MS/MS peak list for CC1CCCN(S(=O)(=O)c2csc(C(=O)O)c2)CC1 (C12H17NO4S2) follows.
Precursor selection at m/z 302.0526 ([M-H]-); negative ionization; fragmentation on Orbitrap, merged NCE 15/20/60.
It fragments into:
peaks <- data.frame(mz = c(56.9800, 63.9619, 64.9698, 82.9955, 146.9574, 258.0619, 302.0521),
  intensity = c(3, 11, 12, 48, 16, 100, 7),
  annotation = c(NA, "O2S-", "HO2S-", "C4H3S-", "C4H3O2S2-", "C11H16NO2S2-", "C12H16NO4S2-"))
